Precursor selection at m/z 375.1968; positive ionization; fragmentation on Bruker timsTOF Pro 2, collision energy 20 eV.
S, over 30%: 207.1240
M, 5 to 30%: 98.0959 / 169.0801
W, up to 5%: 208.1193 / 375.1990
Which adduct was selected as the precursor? [M+H]+. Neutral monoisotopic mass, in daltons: 374.1889. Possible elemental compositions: C13H29F2N4O4P (+0.2 ppm), C18H26N6OS (+1.7 ppm), C14H26N6O6 (-5.0 ppm), C13H31ClN4O6 (-9.9 ppm); 69 CHNOPSFCl formulas within 10 ppm. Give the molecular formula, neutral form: C18H26N6OS. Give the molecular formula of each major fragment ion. 207.1240 C10H15N4O+; 169.0801 C8H13N2S+; 98.0959 C6H12N+. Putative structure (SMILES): CC1CCc2nc(NC(=O)Nc3ccn(C4CCN(C)CC4)n3)sc2C1. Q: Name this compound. 3-(6-methyl-4,5,6,7-tetrahydro-1,3-benzothiazol-2-yl)-1-[1-(1-methylpiperidin-4-yl)-1H-pyrazol-3-yl]urea.
